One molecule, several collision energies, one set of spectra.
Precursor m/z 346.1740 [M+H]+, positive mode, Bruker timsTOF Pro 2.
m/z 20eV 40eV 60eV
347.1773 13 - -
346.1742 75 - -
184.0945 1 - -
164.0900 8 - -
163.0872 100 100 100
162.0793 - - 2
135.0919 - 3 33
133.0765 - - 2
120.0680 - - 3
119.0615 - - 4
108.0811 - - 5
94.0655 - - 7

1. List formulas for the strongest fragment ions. 163.0872 C9H11N2O+; 135.0919 C8H11N2+
2. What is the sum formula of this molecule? C16H22F3N3O2
3. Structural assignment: c1(C)cc(C)c(NC(=O)N2CCC(OC)(C(F)(F)F)CC2)c(C)n1
